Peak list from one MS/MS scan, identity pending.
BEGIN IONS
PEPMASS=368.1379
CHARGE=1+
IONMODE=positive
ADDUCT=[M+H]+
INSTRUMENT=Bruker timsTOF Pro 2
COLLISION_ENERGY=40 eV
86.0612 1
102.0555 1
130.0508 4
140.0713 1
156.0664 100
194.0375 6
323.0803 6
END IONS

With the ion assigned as [M+H]+, the free molecule has mass 368.1379 - 1.0073 = 367.1306.
89 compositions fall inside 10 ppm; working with C17H22ClN3O4 (+2.0 ppm; RDBE 8).
What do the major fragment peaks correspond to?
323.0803 C15H16ClN2O4+, loss of dimethylamine or ethylamine (C2H7N)
194.0375 C10H9ClNO+, loss of C7H14N2O3
156.0664 C7H10NO3+, loss of C10H13ClN2O
130.0508 C5H8NO3+, loss of C12H15ClN2O
Putative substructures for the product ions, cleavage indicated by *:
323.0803 *CCN(CC(=O)O)C(=O)C1CC(=O)N(c2ccccc2Cl)C1
194.0375 *C1CC(=O)N(c2ccccc2Cl)C1
130.0508 *CCN(CC(=O)O)C(*)=O
Assigned: 2-{1-[1-(2-chlorophenyl)-5-oxopyrrolidin-3-yl]-N-[2-(dimethylamino)ethyl]formamido}acetic acid / C17H22ClN3O4 / CN(C)CCN(CC(=O)O)C(=O)C1CC(=O)N(c2ccccc2Cl)C1
